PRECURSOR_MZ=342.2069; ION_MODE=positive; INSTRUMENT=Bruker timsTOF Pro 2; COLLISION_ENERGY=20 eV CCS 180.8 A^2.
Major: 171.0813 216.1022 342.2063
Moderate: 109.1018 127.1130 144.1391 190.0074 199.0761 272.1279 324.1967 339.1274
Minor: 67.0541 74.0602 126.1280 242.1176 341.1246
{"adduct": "[M+H]+", "neutral_mass": "341.1991", "formula": "C21H27NO3", "groups": "amide, methoxy, benzene ring", "smiles": "COc1ccc2cccc(CC(=O)NC3CCOC(C(C)C)C3)c2c1", "name": "2-(7-methoxynaphthalen-1-yl)-N-[2-(propan-2-yl)oxan-4-yl]acetamide"}
